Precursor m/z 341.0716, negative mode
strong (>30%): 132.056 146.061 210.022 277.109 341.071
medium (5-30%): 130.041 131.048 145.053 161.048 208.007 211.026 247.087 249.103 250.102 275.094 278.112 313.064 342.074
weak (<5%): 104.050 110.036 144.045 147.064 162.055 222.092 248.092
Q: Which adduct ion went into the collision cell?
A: [M-H]-
Q: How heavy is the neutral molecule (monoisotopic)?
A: 342.0787
Q: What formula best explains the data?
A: C16H14N4O3S
Q: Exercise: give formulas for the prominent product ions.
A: 313.064 C16H13N2O3S-, 210.022 C9H8NO3S-, 208.007 C9H6NO3S-, 146.061 C9H8NO-, 144.045 C9H6NO-, 132.056 C7H6N3-, 130.041 C7H4N3-, 104.050 C7H6N-
Q: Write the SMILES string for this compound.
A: O=C1CCc2cc(S(=O)(=O)Nc3ccc4cn[nH]c4c3)ccc2N1
Q: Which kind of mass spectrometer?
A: Bruker timsTOF Pro 2
Q: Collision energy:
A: 40 eV
Q: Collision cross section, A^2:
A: 196.0
